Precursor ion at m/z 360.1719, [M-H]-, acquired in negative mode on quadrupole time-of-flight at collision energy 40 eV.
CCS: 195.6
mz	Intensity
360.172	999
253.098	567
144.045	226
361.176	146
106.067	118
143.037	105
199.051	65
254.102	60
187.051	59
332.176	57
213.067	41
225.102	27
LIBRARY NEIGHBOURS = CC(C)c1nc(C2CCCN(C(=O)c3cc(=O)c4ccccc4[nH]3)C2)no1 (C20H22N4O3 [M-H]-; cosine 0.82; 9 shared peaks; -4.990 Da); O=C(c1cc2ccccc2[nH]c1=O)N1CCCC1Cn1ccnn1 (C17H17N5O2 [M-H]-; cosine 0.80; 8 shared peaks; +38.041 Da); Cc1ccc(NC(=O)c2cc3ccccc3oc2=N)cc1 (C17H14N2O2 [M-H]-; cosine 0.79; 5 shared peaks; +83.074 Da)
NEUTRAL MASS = 361.1790
CANDIDATE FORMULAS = C22H23N3O2 (+0.4 ppm), C17H24ClN7 (+2.8 ppm), C12H29F2N5OS2 (+2.8 ppm), C12H26F3N5O2S (+9.0 ppm); 56 CHNOPSFCl formulas within 10 ppm
FORMULA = C22H23N3O2
SMILES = Cc1ccccc1NC1CCN(C(=O)c2cc(=O)c3ccccc3[nH]2)CC1
